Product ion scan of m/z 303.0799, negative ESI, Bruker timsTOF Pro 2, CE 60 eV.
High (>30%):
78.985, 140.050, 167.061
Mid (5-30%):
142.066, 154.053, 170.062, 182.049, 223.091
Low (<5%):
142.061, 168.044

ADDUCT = [M-H]-
PRECURSOR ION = C15H15N2O3S-
FORMULA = C15H16N2O3S
RDBE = 9
GROUPS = amide, benzene ring
NAME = 3-(3-methanesulfonylazetidine-1-carbonyl)-4-phenyl-1H-pyrrole
SMILES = CS(=O)(=O)C1CN(C(=O)c2c[nH]cc2-c2ccccc2)C1
